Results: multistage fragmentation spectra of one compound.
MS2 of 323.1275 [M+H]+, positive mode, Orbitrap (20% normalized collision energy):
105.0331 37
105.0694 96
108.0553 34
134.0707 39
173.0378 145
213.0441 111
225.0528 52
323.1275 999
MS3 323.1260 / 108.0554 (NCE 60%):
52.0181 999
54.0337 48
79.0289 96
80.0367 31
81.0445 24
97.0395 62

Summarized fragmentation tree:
C13H19N6O2S+, minus C8H13N3O2S gives C5H6N3+
{"formula": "C13H18N6O2S", "smiles": "Cc1nn(C)c(C)c1S(=O)(=O)NC1CN(c2cnccn2)C1"}
